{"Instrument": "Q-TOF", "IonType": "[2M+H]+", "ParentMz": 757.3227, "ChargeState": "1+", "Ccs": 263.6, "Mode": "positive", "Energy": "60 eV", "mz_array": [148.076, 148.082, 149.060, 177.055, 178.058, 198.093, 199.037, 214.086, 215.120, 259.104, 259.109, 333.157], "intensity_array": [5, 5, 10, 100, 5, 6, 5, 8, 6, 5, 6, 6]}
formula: C22H22N2O4
fragments: 259.109 C14H15N2O3+; 198.093 C13H12NO+; 177.055 C10H9O3+; 149.060 C9H9O2+; 148.076 C9H10NO+
rdbe: 13
smiles: CCc1cccc2c(CC(=O)NC(C(=O)O)c3ccc4c(c3)CCO4)c[nH]c12
